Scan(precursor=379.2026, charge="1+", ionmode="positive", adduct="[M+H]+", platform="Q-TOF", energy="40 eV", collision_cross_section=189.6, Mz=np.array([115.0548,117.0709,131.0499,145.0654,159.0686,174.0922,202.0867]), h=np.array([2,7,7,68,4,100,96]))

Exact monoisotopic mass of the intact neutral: 378.1943
Deduce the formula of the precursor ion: C23H27N2O3+
Name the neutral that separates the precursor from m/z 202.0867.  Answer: C11H15NO
Molecular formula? C23H26N2O3
Total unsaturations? 12
Annotated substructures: amide; imide; benzene ring
Give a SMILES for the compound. CCc1cccc(CC)c1NC(=O)CN1C(=O)c2ccccc2C(C)(C)C1=O
